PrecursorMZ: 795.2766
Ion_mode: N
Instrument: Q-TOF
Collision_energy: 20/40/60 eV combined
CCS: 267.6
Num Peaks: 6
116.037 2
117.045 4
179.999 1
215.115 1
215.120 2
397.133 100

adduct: [2M-H]-
neutral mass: 398.1413
formula: C20H22N4O3S
fragments: 117.045 C7H5N2-
smiles: c12ncccc1c(S(=O)(=O)Nc1ccc(C(=O)NC3CCCC3)cc1C)c[nH]2
